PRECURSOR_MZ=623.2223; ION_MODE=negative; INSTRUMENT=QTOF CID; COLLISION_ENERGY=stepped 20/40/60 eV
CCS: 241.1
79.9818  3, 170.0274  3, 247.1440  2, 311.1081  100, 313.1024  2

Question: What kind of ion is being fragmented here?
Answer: [2M-H]-
Question: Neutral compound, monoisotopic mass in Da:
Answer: 312.1144
Question: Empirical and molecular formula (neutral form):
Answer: C14H20N2O4S
Question: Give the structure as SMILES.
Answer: Cc1ccc(S(N)(=O)=O)c(C(=O)NC2CCCOCC2)c1
